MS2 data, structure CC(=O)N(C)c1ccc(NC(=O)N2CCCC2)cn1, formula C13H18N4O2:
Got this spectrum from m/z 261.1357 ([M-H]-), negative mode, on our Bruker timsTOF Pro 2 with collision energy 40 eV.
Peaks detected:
|mass|rel. int. [%]|
|---:|---:|
|133.028|17|
|134.036|38|
|148.052|100|
|160.015|7|
|160.088|22|
|204.102|27|
|219.125|23|
|231.089|6|
